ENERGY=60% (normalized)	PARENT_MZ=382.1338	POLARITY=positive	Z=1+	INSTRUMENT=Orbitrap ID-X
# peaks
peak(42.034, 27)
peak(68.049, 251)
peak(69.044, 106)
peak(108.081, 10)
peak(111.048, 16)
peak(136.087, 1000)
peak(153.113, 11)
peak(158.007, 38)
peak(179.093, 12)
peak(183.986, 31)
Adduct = [M+H]+
Formula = C16H20FN5O3S
Smiles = CCS(=O)(=O)c1cc(F)ccc1NC(=O)NC1CCCn2nc(C)nc21
